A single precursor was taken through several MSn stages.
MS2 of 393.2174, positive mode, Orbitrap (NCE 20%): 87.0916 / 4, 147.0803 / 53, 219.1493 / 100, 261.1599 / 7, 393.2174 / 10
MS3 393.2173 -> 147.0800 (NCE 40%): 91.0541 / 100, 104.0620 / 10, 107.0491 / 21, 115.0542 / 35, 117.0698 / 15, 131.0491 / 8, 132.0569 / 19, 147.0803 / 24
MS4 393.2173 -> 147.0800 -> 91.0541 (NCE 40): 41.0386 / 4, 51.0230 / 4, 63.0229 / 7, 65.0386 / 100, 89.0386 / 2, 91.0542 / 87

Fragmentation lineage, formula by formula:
C24H29N2O3+ -(C14H18N2O2)-> C10H11O+ -(C3H4O)-> C7H7+
Which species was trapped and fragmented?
[M+H]+
Elemental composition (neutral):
C24H28N2O3
Annotation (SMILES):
COc1cccc2c1C(C(=O)N1CCN(C(=O)Cc3ccccc3C)CC1)CC2
